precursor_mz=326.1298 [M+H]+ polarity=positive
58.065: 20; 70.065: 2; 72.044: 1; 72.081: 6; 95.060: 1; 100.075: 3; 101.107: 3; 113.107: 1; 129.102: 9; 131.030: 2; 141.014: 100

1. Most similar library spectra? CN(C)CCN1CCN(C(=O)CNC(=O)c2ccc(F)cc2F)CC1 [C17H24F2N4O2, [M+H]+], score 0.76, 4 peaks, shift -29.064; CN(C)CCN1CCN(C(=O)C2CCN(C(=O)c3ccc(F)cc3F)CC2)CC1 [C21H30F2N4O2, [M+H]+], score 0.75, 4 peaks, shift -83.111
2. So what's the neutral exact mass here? 325.1238
3. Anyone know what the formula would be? C15H17F2N3O3
4. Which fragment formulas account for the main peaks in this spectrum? 141.014 C7H3F2O+, 129.102 C6H13N2O+, 58.065 C3H8N+
5. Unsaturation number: 8
6. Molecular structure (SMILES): CC1CN(C(=O)CNC(=O)c2ccc(F)cc2F)CC(=O)N1C
7. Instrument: Orbitrap ID-X
8. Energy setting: NCE 60
